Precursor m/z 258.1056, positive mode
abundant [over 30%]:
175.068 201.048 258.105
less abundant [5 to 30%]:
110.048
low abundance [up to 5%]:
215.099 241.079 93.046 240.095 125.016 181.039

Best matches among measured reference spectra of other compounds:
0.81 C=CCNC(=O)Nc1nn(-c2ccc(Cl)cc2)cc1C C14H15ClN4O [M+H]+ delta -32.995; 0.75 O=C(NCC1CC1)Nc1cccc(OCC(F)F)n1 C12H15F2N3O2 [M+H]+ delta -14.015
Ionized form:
[M+H]+
Formula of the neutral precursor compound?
C11H13F2N3O2
Which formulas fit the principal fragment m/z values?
201.048 C8H7F2N2O2+; 175.068 C7H9F2N2O+; 110.048 C5H6N2O+
Top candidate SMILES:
C=CCNC(=O)Nc1cccc(OCC(F)F)n1
MS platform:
Bruker timsTOF Pro 2
Energy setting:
20 eV
CCS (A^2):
154.9
